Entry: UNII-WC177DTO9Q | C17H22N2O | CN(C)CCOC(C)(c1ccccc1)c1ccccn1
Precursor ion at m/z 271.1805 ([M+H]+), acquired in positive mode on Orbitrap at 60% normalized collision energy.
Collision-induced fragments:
{72.0804, 3} | {167.0729, 100} | {182.0965, 5}
